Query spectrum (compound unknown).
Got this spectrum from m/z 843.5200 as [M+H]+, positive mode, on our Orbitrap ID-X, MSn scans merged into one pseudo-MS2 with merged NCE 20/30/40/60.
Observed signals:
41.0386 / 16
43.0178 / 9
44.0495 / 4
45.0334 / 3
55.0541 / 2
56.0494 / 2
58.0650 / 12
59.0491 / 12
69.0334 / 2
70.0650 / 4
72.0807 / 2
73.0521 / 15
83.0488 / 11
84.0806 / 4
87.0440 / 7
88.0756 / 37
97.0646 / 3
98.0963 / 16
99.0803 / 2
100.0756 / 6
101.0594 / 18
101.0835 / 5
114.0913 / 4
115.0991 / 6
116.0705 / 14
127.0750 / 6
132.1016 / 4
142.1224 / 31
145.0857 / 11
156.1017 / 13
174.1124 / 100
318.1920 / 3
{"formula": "C43H74N2O14", "smiles": "COC1C(O)CC(=O)OC(C)CC=CC=CC(OC2CCC(N(C)C)C(C)O2)C(C)CC(CC=O)C1OC1OC(C)C(OC2CC(C)(O)C(O)C(C)O2)C(N(C)C)C1O", "name": "Spiramycin", "reported_from": "Streptomyces ambofaciens, Streptomyces albofaciens"}
